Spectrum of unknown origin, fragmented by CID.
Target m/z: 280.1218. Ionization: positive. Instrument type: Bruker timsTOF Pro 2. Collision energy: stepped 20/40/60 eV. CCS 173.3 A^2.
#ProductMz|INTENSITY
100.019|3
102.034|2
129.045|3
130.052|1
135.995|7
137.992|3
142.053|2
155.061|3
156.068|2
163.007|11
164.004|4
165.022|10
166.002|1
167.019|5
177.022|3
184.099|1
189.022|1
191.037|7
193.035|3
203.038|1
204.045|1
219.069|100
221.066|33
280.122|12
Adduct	[M+H]+
Neutral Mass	279.1138
Precursor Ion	C14H19ClN3O+
Fragments	219.069 C12H12ClN2+; 191.037 C10H8ClN2+; 165.022 C8H6ClN2+; 163.007 C8H4ClN2+; 155.061 C10H7N2+; 135.995 C7H3ClN+
Formula	C14H18ClN3O
Rdbe	7
Groups	alcohol, secondary amine, aniline nitrogen, nitrile, benzene ring, piperidine, aryl chloride
Smiles	N#Cc1ccc(N2CCC(NCCO)CC2)cc1Cl
Name	2-chloro-4-{4-[(2-hydroxyethyl)amino]piperidin-1-yl}benzonitrile
